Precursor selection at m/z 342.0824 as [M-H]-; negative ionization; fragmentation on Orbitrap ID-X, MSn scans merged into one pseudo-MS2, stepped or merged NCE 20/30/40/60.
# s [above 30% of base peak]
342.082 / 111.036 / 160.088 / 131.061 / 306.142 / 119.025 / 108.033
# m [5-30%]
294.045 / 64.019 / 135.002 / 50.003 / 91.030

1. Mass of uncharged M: 343.0903
2. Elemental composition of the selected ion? C16H13FN5OS-
3. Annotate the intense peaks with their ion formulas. 294.045 C14H8N5OS-, 160.088 C9H10N3-, 131.061 C8H7N2-, 119.025 C6H3N2O-, 111.036 C5H4FN2-
4. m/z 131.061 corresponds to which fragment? C8H7N2-
5. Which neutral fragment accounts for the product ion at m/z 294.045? C2H5F
6. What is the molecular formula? C16H14FN5OS
7. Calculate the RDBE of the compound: 12
8. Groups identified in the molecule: amide; pyridine; pyrrolidine; thiophene; pyrimidine; aryl fluoride
9. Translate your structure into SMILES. O=C(Nc1ccncc1F)C1CCCN1c1ncnc2sccc12
